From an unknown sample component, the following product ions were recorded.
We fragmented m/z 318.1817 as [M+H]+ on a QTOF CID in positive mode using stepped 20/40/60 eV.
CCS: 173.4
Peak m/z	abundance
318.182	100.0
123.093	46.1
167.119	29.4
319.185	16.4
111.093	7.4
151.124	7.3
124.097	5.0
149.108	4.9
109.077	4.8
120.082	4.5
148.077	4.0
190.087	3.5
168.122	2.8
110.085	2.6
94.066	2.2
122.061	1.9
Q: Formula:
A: C17H23N3O3
Q: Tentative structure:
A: CC(=O)Nc1ccc(OCC(O)Cn2nc(C)c(C)c2C)cc1
